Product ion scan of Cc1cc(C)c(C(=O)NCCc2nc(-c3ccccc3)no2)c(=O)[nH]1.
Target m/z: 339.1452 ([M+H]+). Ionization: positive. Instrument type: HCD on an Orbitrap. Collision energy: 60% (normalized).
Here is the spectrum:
abundant (over 30%): 168.0655, 150.0548. less abundant (5 to 30%): 94.0650, 55.0178. low abundance (up to 5%): 53.0386, 91.0541.
